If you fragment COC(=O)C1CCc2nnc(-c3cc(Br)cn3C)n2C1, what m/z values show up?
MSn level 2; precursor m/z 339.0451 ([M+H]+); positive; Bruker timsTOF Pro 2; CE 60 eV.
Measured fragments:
80.050 <11> = C5H6N+
81.058 <8> = C5H7N+
92.050 <5>
95.061 <14>
105.046 <20> = C6H5N2+
106.053 <9> = C6H6N2+
107.061 <16> = C6H7N2+
121.064 <6>
122.072 <5> = C6H8N3+
171.092 <12>
173.083 <9> = C9H9N4+
182.956 <6>
183.964 <11>
184.971 <8>
185.083 <6> = C10H9N4+
186.091 <7>
199.098 <83> = C11H11N4+
201.114 <100> = C11H13N4+
227.093 <14> = C12H11N4O+
259.120 <35> = C13H15N4O2+
CCS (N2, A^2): 167.9
